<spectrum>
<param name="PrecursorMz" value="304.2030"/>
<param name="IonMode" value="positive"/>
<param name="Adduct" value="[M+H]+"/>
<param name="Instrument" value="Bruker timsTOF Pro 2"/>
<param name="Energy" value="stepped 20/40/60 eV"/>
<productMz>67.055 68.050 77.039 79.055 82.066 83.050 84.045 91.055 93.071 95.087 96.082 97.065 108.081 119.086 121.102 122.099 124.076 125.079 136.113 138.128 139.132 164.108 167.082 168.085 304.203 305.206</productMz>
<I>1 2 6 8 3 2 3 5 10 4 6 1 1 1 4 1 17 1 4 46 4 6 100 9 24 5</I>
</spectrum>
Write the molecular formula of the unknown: C17H25N3O2. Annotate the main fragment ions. 167.082 C8H11N2O2+; 164.108 C10H14NO+; 138.128 C9H16N+; 124.076 C7H10NO+; 96.082 C6H10N+; 93.071 C7H9+; 79.055 C6H7+; 77.039 C6H5+. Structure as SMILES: Cc1nc(CCNC(=O)N2C3CCC2CC2(CC2)C3)c(C)o1. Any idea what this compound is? N-[2-(2,5-dimethyl-1,3-oxazol-4-yl)ethyl]-8-azaspiro[bicyclo[3.2.1]octane-3,1'-cyclopropane]-8-carboxamide.
